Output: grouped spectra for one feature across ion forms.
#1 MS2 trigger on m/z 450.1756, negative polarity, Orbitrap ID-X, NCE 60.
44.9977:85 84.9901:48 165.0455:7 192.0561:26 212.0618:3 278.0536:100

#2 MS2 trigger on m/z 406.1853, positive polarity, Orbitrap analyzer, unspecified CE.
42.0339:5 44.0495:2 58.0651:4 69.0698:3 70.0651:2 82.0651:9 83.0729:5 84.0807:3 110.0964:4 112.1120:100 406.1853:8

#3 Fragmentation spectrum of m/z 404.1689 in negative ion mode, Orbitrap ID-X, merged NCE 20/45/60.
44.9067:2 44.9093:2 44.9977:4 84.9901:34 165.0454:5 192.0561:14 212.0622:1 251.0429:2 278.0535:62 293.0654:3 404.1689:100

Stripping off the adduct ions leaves 405.1774 from 450.1756 as [M+HCOO]-, 405.1780 from 406.1853 as [M+H]+, 405.1762 from 404.1689 as [M-H]-.
- Which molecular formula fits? C20H22F3N5O
- Dominant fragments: from the [M+H]+ precursor, 112.1120 C7H14N+, 83.0729 C5H9N+, 82.0651 C5H8N+, 58.0651 C3H8N+, 42.0339 C2H4N+
- Class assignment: Azoles / Imidazoles
- Suggested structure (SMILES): CN1CCC(CNc2ccc3ncc(-c4cccc(OC(F)(F)F)c4)n3n2)CC1
